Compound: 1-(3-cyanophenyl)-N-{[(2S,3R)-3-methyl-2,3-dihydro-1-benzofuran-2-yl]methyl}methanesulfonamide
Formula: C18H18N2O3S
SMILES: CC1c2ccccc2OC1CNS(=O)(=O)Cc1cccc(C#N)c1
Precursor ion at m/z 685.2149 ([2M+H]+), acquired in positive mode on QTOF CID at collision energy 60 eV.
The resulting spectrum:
{"peaks": [[236.107, 0.26], [147.081, 0.28, "C10H11O+"], [145.077, 0.07], [133.065, 0.14, "C9H9O+"], [121.065, 0.25, "C8H9O+"], [116.050, 1.00, "C8H6N+"], [91.055, 0.09, "C7H7+"]]}
